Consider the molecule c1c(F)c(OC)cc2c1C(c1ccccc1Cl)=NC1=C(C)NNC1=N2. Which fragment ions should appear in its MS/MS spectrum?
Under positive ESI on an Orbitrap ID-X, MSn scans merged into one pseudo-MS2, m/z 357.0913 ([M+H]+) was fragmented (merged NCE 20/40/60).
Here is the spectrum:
Dominant (over 30%) | 279.1046 [C16H12FN4+]	357.0909 [C18H15ClFN4O+]
Intermediate (5 to 30%) | 184.0558	191.0605	202.0651	230.0601	246.0357	259.0979
